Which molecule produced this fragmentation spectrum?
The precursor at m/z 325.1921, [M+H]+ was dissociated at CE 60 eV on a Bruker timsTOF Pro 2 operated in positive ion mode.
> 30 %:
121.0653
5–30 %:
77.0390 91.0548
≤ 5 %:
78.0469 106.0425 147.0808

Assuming [M+H]+, what neutral mass results? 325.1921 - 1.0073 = 324.1848 Da.
Elemental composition C20H24N2O2 (+3.2 ppm, RDBE 10), picked from 27 formulas within 10 ppm.
Explaining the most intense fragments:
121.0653 C8H9O+, loss of C12H16N2O
91.0548 C7H7+, loss of C13H18N2O2
77.0390 C6H5+, loss of C14H20N2O2; phenyl
What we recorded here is 1-(4-methoxyphenyl)-N-[(pyridin-2-yl)methyl]cyclohexane-1-carboxamide, with formula C20H24N2O2 and SMILES c1cc(OC)ccc1C1(C(=O)NCc2ccccn2)CCCCC1.
